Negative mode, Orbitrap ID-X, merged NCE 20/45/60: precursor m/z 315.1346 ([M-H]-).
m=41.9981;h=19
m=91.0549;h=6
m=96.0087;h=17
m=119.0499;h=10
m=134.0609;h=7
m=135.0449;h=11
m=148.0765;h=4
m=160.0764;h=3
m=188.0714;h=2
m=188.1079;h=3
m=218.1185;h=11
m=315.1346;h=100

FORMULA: C17H20N2O4
SMILES: O=C1CC(Cc2ccc(C(=O)N3CCCC3CO)cc2)C(=O)N1
